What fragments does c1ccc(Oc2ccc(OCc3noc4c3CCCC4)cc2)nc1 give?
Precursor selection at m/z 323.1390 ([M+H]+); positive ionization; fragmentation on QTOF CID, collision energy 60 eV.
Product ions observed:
186.0560 <100> = C11H8NO2+ | 172.0761 <42> = C11H10NO+ | 170.0607 <53> = C11H8NO+ | 159.0684 <81> = C10H9NO+ | 158.0613 <26> = C10H8NO+ | 131.0497 <39> | 130.0659 <39> = C9H8N+ | 115.0548 <28> | 79.0544 <27> = C6H7+ | 79.0417 <57> = C5H5N+ | 78.0349 <60> = C5H4N+ | 77.0390 <42> = C6H5+
CCS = 172.2
